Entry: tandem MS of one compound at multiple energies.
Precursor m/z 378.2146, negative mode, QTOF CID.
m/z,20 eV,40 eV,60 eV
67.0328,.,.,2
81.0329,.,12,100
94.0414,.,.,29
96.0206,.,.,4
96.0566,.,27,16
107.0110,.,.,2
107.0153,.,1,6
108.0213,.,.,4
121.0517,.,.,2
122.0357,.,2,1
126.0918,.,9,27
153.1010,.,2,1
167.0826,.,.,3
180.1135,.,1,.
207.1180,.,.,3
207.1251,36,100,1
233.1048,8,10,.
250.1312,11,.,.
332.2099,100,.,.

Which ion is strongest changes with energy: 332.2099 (C17H26N5O2-) at the low end, 81.0329 (C5H5O-) at the high end.
Question: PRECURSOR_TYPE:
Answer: [M+HCOO]-
Question: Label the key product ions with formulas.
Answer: 332.2099 C17H26N5O2-, 250.1312 C11H16N5O2-, 233.1048 C11H13N4O2-, 207.1251 C10H15N4O-, 126.0918 C7H12NO-, 96.0566 C4H6N3-, 94.0414 C4H4N3-, 81.0329 C5H5O-
Question: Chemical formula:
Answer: C17H27N5O2
Question: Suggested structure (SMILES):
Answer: C=CCC(CC)NC(=O)Nc1cnn(CC(=O)NC2CCCC2)c1
